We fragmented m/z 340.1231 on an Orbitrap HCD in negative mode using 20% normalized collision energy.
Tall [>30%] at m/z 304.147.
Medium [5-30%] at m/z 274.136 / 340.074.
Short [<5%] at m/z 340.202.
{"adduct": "[M+Cl]-", "neutral_mass": "305.1540", "formula": "C16H20FN3O2", "fragments": "304.147 C16H19FN3O2-, 274.136 C15H17FN3O-", "rdbe": "8", "smiles": "O=C(NC(CO)c1ccc(F)cc1)c1cc(C(C)C)nn1C"}
